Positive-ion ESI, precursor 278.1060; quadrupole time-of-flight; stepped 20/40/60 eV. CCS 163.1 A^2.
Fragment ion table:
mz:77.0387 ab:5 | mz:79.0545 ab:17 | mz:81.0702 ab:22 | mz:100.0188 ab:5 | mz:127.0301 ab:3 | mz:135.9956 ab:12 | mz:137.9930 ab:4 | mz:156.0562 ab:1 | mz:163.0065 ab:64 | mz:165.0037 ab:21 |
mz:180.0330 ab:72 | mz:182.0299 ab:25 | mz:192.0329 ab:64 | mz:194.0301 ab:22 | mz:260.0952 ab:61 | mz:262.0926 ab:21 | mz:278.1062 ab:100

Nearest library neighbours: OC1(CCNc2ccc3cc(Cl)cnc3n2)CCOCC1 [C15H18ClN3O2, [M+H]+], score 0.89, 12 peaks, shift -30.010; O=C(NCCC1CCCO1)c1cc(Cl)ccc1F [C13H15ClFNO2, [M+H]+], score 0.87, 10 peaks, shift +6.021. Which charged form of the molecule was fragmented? [M+H]+. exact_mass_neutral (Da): 277.0982. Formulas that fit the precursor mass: C14H16ClN3O (+1.9 ppm), C7H18F2N3O4P (-5.7 ppm), C7H10F3N9 (-8.7 ppm); 26 CHNOPSFCl formulas within 10 ppm. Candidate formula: C14H16ClN3O. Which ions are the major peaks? 192.0329 C9H7ClN3+; 180.0330 C8H7ClN3+; 163.0065 C8H4ClN2+. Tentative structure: c1nc2nc(NCC3CCCC3O)ccc2cc1Cl. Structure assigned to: (1R,2S)-2-{[(6-chloro-1,8-naphthyridin-2-yl)amino]methyl}cyclopentan-1-ol.
